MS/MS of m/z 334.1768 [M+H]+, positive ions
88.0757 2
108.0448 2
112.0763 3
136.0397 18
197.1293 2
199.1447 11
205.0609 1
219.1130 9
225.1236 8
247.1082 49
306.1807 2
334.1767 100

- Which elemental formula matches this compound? C17H23N3O4
- Predicted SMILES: O=C(c1conc1C1CC1)N1CCCC(C(=O)N2CCOCC2)C1
- Instrument: Bruker timsTOF Pro 2
- Energy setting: 20 eV
- CCS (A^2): 179.4
